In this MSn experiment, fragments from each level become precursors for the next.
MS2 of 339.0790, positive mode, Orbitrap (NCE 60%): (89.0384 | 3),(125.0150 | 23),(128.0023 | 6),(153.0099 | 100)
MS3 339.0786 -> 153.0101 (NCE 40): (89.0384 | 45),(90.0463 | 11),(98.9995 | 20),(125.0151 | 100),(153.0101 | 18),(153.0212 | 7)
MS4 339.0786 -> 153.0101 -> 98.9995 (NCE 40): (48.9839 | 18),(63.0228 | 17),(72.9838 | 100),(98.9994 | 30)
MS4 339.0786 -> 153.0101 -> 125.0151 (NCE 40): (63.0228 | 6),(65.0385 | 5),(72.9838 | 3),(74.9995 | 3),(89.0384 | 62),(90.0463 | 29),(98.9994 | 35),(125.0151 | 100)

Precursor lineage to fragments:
C13H16ClN6OS+ -(C5H10N6S)-> C8H6ClO+ -(C3H2O)-> C5H4Cl+
C13H16ClN6OS+ -(C5H10N6S)-> C8H6ClO+ -(CO)-> C7H6Cl+
Ionization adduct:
[M+H]+
Neutral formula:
C13H15ClN6OS
Assigned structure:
CCCn1nnc(NC(=S)NC(=O)c2ccc(C)cc2Cl)n1
